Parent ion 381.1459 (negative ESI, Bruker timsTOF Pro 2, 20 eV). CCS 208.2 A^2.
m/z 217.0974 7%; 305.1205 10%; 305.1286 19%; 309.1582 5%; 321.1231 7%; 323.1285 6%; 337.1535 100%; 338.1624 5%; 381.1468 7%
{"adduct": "[M-H]-", "neutral_mass": "382.1529", "formula": "C21H22N2O5", "smiles": "COc1ccc(C(=O)N2CCCC2)cc1NC(=O)c1cccc(CC(=O)O)c1"}
